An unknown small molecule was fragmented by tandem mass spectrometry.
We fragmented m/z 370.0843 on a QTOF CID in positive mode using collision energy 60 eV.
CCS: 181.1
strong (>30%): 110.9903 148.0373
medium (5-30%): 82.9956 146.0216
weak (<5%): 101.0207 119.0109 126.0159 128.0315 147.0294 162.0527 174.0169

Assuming [M+H]+, what neutral mass results? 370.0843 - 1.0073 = 369.0770 Da.
The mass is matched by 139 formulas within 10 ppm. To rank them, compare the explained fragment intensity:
C11H17F6N3S2 +0.6 ppm, 100%
C15H13F2N3O6 -0.6 ppm, 100%
C9H14F3N9S2 +1.2 ppm, 100%
C16H14F3N3O2S +3.1 ppm, 100%
Spectrum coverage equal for C16H14F3N3O2S and C11H17F6N3S2. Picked C16H14F3N3O2S, +3.1 ppm, RDBE 10.
Can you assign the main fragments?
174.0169 C7H3F3NO+, loss of C9H12N2OS
148.0373 C6H5F3N+, loss of C10H10N2O2S
146.0216 C6H3F3N+, loss of C10H12N2O2S
110.9903 C5H3OS+, loss of C11H12F3N3O
These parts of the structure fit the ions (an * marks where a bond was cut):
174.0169 *C(=O)c1ccncc1C(F)(F)F
148.0373 *c1ccncc1C(F)(F)F
146.0216 *c1ccncc1C(F)(F)F
110.9903 *C(=O)c1ccsc1
All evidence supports C16H14F3N3O2S with the connectivity O=C(c1ccsc1)N1CCN(C(=O)c2ccncc2C(F)(F)F)CC1.
